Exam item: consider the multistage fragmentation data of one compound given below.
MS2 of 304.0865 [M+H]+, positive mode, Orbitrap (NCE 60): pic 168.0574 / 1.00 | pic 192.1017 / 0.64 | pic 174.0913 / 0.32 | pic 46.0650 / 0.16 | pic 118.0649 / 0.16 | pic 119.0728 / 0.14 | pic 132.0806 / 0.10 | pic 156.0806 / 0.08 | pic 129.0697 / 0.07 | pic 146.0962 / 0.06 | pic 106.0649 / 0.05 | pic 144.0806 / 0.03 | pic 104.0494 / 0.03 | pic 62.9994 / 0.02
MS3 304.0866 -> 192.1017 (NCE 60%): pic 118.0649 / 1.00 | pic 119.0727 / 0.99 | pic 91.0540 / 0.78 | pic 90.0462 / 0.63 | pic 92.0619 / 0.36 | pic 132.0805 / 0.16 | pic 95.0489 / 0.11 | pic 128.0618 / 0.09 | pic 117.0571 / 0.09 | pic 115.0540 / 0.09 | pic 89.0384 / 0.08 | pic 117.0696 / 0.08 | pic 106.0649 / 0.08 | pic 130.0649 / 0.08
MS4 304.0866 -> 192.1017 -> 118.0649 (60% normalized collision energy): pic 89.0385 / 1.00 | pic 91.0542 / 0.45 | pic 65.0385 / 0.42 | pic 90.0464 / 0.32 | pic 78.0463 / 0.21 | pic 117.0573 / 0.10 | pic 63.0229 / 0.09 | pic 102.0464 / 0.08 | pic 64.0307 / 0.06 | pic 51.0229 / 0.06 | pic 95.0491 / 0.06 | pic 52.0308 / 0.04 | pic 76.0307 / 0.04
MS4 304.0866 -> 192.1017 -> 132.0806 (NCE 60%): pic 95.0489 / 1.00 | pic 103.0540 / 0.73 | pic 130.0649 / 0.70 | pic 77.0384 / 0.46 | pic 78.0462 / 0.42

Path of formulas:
C14H20Cl2NO2+ -(C3H6Cl2)-> C11H14NO2+ -(C3H6O2)-> C8H8N+
C14H20Cl2NO2+ -(C3H6Cl2)-> C11H14NO2+ -(C2H4O2)-> C9H10N+
Which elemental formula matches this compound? C14H19Cl2NO2. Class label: Nitrogen mustard compounds. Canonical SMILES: O=C(O)CCCc1ccc(N(CCCl)CCCl)cc1. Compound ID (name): chlorambucil.
